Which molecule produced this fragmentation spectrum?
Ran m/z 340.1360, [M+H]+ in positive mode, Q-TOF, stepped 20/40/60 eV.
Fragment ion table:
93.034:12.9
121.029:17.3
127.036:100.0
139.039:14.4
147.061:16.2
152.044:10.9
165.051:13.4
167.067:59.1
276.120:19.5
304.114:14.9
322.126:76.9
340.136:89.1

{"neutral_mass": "339.1282", "precursor_ion": "C17H20F2NO4+", "fragments": "322.126 C17H18F2NO3+; 304.114 C17H16F2NO2+; 276.120 C16H16F2NO+; 167.067 C10H9F2+; 147.061 C10H8F+; 139.039 C7H7O3+; 127.036 C7H5F2+; 121.029 C7H5O2+", "neutral_losses": "H2O (water) to 322.126; H4O2 (two waters) to 304.114", "formula": "C17H19F2NO4", "rdbe": "8", "groups": "amide, alcohol, benzene ring, aryl fluoride", "name": "(1R,2S,3R)-5-{3-[(3,4-difluorophenyl)methyl]azetidine-1-carbonyl}cyclohex-4-ene-1,2,3-triol", "smiles": "O=C(C1=CC(O)C(O)C(O)C1)N1CC(Cc2ccc(F)c(F)c2)C1"}
